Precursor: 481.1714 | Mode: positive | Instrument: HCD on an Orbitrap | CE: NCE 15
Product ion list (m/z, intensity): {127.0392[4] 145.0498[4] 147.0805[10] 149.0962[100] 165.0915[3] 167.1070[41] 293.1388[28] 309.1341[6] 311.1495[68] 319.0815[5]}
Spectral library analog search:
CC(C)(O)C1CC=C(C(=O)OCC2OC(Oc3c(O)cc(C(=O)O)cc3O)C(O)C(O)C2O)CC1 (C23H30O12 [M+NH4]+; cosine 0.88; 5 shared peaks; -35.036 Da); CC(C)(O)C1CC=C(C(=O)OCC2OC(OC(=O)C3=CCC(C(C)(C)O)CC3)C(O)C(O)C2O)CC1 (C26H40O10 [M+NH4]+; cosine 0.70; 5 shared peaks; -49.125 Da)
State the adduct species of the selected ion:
[M+H-H2O]+
Monoisotopic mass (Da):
498.1737
Formula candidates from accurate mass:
C27H28ClF5O (-0.4 ppm), C23H30O12 (+1.9 ppm), C28H24ClFN6 (+2.4 ppm), C23H24F2N8OS (-3.0 ppm); 194 CHNOPSFCl formulas within 5 ppm
Predicted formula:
C23H30O12
Q: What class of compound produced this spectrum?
Phenylpropanoids and polyketides > Tannins > Hydrolyzable tannins
State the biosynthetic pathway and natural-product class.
Shikimates and Phenylpropanoids; Phenolic acids (C6-C1)
Identify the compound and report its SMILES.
C1(C(C)(C)O)CC=C(C(=O)OCC2OC(Oc3cc(C(=O)O)cc(O)c3O)C(O)C(O)C2O)CC1
Compound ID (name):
cypellocarpin A
Which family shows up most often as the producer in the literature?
Myrtaceae
